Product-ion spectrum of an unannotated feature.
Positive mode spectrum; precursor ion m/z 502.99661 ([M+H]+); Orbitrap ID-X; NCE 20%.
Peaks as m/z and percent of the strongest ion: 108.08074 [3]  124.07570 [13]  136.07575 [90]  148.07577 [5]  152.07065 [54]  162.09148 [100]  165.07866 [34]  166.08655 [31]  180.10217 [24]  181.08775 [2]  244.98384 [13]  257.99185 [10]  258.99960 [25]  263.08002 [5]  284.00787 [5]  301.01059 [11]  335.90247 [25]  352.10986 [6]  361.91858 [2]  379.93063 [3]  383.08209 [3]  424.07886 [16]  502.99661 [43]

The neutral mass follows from [M+H]+ as 502.99661 - 1.0073 = 501.9893 Da.
The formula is C22H20Br2N2O2 (+0.4 ppm, RDBE 13).
Which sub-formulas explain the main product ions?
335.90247 C13H8Br2N+, loss of C9H13NO2
258.99960 C13H10BrN+, loss of C9H11BrNO2
166.08655 C9H12NO2+, loss of C13H9Br2N
165.07866 C9H11NO2+, loss of C13H10Br2N
162.09148 C10H12NO+, loss of C12H9Br2NO
152.07065 C8H10NO2+, loss of C14H11Br2N
136.07575 C8H10NO+, loss of C14H11Br2NO
Explained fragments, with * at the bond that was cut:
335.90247 *Cn1c2ccc(Br)cc2c2cc(Br)ccc21
166.08655 *C(O)CNc1cccc(OC)c1
165.07866 *C(O)CNc1cccc(OC)c1
162.09148 *CC(*)CNc1cccc(OC)c1
Compound: P7C3-OMe. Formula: C22H20Br2N2O2. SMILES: COc1cccc(NCC(O)Cn2c3ccc(Br)cc3c3cc(Br)ccc32)c1.
